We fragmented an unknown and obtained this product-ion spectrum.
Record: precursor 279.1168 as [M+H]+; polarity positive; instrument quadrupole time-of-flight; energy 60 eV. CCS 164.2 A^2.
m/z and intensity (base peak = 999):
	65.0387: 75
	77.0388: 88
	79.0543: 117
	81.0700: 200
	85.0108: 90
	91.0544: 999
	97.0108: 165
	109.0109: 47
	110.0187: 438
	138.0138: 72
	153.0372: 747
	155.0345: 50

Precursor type [M+H]+; M(neutral) = 279.1168 - 1.0073 = 278.1095 Da.
Formula: C14H18N2O2S, +2.2 ppm, RDBE 7 (one of 28 candidates at 10 ppm).
Working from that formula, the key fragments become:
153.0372 C8H9OS+, loss of C6H10N2O
138.0138 C7H6OS+, loss of C7H13N2O
110.0187 C6H6S+, loss of C8H13N2O2
109.0109 C6H5S+, loss of C8H14N2O2
97.0108 C5H5S+, loss of C9H14N2O2
It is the C14H18N2O2S compound drawn as CN(Cc1cc(C)on1)C(=O)c1cc(CC)c(C)s1.
